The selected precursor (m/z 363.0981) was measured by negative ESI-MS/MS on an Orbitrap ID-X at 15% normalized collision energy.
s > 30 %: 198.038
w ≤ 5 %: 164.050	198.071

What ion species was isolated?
[M-H]-
Candidate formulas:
C16H20F3O4P (+0.7 ppm), C18H18F2N2O2S (-0.9 ppm), C10H25N2O8PS (-4.2 ppm), C13H13F5N6O (-4.7 ppm); 63 CHNOPSFCl formulas within 5 ppm
Neutral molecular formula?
C18H18F2N2O2S
Can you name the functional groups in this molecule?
amide; thioether; benzene ring; aryl fluoride
In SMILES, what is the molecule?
C(CSCCC(=O)Nc1cccc(F)c1)C(=O)Nc1cccc(F)c1
